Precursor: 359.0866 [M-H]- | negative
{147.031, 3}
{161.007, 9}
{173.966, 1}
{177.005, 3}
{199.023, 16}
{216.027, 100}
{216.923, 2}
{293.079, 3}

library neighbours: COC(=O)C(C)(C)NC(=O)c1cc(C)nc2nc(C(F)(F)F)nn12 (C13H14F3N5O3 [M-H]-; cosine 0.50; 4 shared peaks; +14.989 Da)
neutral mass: 360.0946
candidate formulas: C11H21ClN2O9 (+0.9 ppm), C13H18ClFN6OS (+0.9 ppm), C16H11F3N6O (-2.1 ppm), C12H22ClFN2O5S (+4.7 ppm), C15H19Cl2FN4O (+5.2 ppm); 127 CHNOPSFCl formulas within 10 ppm
formula: C16H11F3N6O
fragments: 199.023 C7H2F3N4-
smiles: Cc1cc(Oc2ccc(-n3cccn3)cc2)n2nc(C(F)(F)F)nc2n1
instrument: Bruker timsTOF Pro 2
collision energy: 40 eV
ccs: 181.4
